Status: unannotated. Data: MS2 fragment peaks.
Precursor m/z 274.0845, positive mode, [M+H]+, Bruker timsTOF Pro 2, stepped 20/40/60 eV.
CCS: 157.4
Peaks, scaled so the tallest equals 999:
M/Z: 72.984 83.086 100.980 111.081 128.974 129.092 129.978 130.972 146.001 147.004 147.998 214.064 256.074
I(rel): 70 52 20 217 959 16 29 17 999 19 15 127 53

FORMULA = C12H16ClNO4
NAME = 3-[(5-chlorofuran-2-yl)formamido]-3-ethylpentanoic acid
SMILES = C(=O)(NC(CC)(CC)CC(=O)O)c1ccc(Cl)o1
